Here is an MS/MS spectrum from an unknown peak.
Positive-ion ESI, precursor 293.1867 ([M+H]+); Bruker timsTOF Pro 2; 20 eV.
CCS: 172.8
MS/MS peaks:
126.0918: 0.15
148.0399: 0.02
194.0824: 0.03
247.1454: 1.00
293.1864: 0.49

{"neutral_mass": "292.1787", "precursor_ion": "C16H25N2O3+", "fragments": "247.1454 C14H19N2O2+; 194.0824 C10H12NO3+; 126.0918 C7H12NO+", "neutral_losses": "C2H6O (ethanol) to 247.1454", "formula": "C16H24N2O3", "rdbe": "6", "groups": "ester, amide, piperidine", "smiles": "C(=O)(c1c(C)[nH]c(C(=O)OCC)c1C)N1CCCC(C)C1"}
